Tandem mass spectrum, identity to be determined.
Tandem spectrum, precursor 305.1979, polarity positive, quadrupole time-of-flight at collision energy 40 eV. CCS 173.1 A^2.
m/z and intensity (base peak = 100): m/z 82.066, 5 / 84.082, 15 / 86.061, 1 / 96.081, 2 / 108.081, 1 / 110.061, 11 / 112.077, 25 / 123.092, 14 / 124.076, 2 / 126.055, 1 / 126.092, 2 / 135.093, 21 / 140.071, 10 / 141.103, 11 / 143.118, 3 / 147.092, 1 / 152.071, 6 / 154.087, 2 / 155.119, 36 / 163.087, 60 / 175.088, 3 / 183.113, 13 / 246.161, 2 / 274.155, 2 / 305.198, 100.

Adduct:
[M+H]+
Assigned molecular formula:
C16H24N4O2
Assigned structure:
CNC(=O)C1CCCN(C(=O)Cn2cnc3c2CCCC3)C1
